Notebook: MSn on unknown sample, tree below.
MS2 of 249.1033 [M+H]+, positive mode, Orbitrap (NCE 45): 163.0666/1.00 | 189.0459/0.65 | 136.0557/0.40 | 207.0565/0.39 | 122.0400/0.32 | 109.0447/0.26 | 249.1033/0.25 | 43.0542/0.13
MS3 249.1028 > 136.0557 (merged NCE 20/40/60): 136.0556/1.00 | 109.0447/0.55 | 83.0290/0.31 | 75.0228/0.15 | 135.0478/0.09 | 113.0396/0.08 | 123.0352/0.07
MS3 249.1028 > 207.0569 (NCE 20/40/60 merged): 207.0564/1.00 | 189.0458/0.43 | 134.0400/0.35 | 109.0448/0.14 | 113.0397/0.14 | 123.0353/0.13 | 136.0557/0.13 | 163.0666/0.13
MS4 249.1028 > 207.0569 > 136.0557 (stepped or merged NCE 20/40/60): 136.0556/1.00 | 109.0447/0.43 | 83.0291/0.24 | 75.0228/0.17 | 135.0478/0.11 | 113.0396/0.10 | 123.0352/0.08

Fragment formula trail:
C13H14FN2O2+ -(C3H6)-> C10H8FN2O2+
{"formula": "C13H13FN2O2", "smiles": "CC(C)c1c(C(=O)O)cnn1-c1ccc(F)cc1"}
